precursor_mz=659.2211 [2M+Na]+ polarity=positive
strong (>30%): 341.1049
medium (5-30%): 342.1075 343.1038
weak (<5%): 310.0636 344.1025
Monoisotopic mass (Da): 318.1150. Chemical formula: C15H18N4O2S. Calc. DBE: 9. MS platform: Bruker timsTOF Pro 2. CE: 40 eV. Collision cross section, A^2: 253.6.
